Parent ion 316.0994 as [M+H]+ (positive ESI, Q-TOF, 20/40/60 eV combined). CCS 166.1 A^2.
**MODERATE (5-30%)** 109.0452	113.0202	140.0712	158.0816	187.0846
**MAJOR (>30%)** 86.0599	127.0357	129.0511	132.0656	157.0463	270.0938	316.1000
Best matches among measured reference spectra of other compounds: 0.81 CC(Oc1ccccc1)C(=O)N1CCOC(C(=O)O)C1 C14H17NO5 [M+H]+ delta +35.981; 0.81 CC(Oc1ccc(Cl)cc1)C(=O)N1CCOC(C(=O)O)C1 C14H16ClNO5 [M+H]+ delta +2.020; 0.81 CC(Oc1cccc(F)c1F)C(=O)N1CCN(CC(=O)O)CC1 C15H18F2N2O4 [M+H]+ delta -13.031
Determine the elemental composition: C14H15F2NO5
Do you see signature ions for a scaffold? 109.0452 = fluorobenzyl
Molecular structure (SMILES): c1(F)ccc(OC(C)C(=O)N2CCOC(C(=O)O)C2)cc1F
